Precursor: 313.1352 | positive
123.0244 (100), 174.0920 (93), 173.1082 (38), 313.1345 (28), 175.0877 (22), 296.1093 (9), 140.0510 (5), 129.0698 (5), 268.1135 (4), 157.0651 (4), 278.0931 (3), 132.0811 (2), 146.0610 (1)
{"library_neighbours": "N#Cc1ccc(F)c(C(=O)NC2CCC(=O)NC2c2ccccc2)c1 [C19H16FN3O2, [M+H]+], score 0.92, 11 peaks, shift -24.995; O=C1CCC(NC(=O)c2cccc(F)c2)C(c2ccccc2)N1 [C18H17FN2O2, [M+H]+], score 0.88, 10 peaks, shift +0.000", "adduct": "[M+H]+", "formula": "C18H17FN2O2", "neutral_losses": "H3N (ammonia) to 296.1093; CH3NO (formamide (or NH3 + CO)) to 268.1135", "smiles": "c1ccc(F)c(C(=O)NC2CCC(=O)NC2c2ccccc2)c1", "instrument": "Bruker timsTOF Pro 2", "collision_energy": "20 eV", "ccs": "174.6"}
